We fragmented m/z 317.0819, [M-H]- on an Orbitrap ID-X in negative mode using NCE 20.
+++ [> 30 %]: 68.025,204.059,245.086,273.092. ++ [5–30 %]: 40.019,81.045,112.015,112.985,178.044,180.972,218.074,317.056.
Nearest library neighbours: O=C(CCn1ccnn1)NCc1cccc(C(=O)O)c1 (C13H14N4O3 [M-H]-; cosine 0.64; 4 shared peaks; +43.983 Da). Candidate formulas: C7H17Cl2FN8O (+1.7 ppm), C13H14N6O2S (-2.3 ppm), C14H15N4O3P (+3.1 ppm), C15H23ClOS2 (+4.1 ppm), C21H10N4 (-4.3 ppm); 38 CHNOPSFCl formulas within 5 ppm. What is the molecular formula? C13H14N6O2S. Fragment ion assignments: 273.092 C12H13N6S-, 204.059 C10H10N3S-, 112.015 C3H2N3O2-, 68.025 C2H2N3-, 40.019 C2H2N-. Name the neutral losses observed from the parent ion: CO2 (carbon dioxide) to 273.092. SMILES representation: c12cc(CC)sc1ncnc2NCCn1cc(C(=O)O)nn1.
